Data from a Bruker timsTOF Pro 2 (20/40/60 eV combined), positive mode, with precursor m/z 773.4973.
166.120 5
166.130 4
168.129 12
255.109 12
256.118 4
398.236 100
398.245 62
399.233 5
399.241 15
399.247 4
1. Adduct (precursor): [2M+Na]+
2. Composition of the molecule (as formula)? C21H33N3O3
3. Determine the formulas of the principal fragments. 166.120 C8H17NNaO+
4. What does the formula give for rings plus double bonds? 7
5. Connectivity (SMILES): C1CCC(CN(C)C(=O)NCC2CCN(c3ccccc3OC)C2)C(O)C1
6. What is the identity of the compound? 1-[(2-hydroxycyclohexyl)methyl]-3-{[1-(2-methoxyphenyl)pyrrolidin-3-yl]methyl}-1-methylurea
